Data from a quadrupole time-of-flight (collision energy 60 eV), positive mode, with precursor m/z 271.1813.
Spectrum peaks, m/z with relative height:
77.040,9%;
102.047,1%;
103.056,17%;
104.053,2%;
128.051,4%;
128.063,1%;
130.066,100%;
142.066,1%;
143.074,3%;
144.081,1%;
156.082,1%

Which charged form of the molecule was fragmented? [M+H]+. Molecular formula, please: C17H22N2O. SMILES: CC(C1CC1)N(C)C(=O)CCc1ccc2[nH]ccc2c1.
